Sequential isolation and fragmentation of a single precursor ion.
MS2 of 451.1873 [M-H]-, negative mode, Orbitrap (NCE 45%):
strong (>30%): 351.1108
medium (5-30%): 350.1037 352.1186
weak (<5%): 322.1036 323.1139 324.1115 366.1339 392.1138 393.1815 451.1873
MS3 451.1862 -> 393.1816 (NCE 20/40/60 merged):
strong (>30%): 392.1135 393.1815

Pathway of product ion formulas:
C26H23N6O2- -(C2H2O2)-> C24H21N6-
1. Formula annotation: C26H24N6O2
2. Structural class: Benzodiazines
3. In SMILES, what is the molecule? [nH]1ncc2cc(Nc3nc(-c4cccc(OCC(=O)NC(C)C)c4)nc4ccccc34)ccc12
